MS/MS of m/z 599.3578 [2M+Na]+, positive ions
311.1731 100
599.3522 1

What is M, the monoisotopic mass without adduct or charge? 288.1838
Molecular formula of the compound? C17H24N2O2
Annotated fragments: 311.1731 C17H24N2NaO2+
Instrument: Bruker timsTOF Pro 2
Energy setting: 20 eV
CCS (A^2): 262.6
